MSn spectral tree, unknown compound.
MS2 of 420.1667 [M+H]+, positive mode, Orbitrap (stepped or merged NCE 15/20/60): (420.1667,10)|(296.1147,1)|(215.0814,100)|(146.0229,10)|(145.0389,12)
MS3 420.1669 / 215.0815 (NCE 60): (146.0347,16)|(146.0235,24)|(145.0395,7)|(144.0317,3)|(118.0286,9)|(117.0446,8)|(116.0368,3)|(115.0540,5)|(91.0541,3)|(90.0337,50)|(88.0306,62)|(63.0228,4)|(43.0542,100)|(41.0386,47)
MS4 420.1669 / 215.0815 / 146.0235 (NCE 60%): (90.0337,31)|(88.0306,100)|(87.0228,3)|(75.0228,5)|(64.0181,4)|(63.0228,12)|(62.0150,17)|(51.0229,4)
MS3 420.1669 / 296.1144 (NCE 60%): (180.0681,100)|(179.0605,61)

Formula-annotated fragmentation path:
C22H22N5O4+, minus C10H11N3O2 gives C12H11N2O2+
C22H22N5O4+, minus C7H8O2 gives C15H14N5O2+
Q: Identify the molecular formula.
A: C22H21N5O4
Q: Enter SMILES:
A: CC(C)c1nc(-c2ccc(C(=O)NCc3noc(COc4ccccc4)n3)cc2)no1
Q: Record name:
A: N-{[5-(PHENOXYMETHYL)-1,2,4-OXADIAZOL-3-YL]METHYL}-4-[5-(PROPAN-2-YL)-1,2,4-OXADIAZOL-3-YL]BENZAMIDE
